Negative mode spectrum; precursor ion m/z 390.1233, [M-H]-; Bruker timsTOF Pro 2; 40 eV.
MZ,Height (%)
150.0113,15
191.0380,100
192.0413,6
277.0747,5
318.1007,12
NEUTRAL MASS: 391.1299
FORMULA: C19H22ClN3O4
SMILES: Cc1nn(-c2ccc(Cl)cc2)cc1C(=O)N(CCC(=O)O)CC1CCCO1
NAME: 3-{1-[1-(4-chlorophenyl)-3-methyl-1H-pyrazol-4-yl]-N-[(oxolan-2-yl)methyl]formamido}propanoic acid
